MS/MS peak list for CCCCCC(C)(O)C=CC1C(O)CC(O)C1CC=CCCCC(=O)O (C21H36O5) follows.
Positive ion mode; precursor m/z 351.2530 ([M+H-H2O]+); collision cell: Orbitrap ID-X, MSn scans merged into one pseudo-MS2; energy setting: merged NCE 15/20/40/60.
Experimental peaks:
(315.2324, 100) <C21H31O2+>;(79.0539, 39) <C6H7+>;(333.2422, 37) <C21H33O3+>;(91.0538, 34) <C7H7+>;(131.0852, 32) <C10H11+>;(297.2220, 31) <C21H29O+>;(93.0695, 29) <C7H9+>;(105.0696, 29) <C8H9+>;(143.0852, 29) <C11H11+>;(203.1078, 29);(81.0693, 27) <C6H9+>;(117.0695, 27) <C9H9+>;(67.0538, 26) <C5H7+>;(57.0697, 25) <C4H9+>;(55.0540, 25) <C4H7+>;(119.0851, 25) <C9H11+>;(69.0697, 21) <C5H9+>;(129.0695, 19) <C10H9+>
